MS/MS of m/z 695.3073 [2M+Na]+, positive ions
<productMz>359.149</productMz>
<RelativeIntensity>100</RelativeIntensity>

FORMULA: C19H20N4O2
PRECURSOR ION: C38H40N8NaO4+
INSTRUMENT: Bruker timsTOF Pro 2
COLLISION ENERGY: 20 eV
CCS: 241.6
